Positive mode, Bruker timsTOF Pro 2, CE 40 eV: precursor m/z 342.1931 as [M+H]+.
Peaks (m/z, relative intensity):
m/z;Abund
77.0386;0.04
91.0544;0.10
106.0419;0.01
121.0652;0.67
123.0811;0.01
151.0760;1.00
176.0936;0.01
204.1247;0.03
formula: C18H23N5O2
name: N-[(2,4-dimethoxyphenyl)methyl]-N-ethyl-1,6-dimethyl-1H-pyrazolo[3,4-d]pyrimidin-4-amine
smiles: CCN(Cc1ccc(OC)cc1OC)c1nc(C)nc2c1cnn2C
